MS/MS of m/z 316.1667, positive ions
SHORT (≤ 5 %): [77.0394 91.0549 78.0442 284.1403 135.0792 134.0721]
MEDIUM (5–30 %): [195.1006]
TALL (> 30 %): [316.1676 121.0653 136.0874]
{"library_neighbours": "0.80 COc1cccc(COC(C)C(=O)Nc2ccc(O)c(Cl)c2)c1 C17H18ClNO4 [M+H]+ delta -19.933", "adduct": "[M+H]+", "neutral_mass": "315.1583", "candidate_formulas": "C10H21N9OS (+1.4 ppm), C17H21N3O3 (+3.6 ppm), C8H26N7O2PS (-3.8 ppm), C14H25N3O3S (-7.1 ppm); 33 CHNOPSFCl formulas within 10 ppm", "formula": "C17H21N3O3", "precursor_ion": "C17H22N3O3+", "diagnostic_ions": "121.0653 = methoxybenzyl, 91.0549 = benzyl/tropylium, 77.0394 = phenyl", "groups": "ester; methoxy; benzene ring", "smiles": "COC(=O)C1CCc2nnc(CCc3ccc(OC)cc3)n2C1", "instrument": "Bruker timsTOF Pro 2", "collision_energy": "stepped 20/40/60 eV", "ccs": "173.4"}
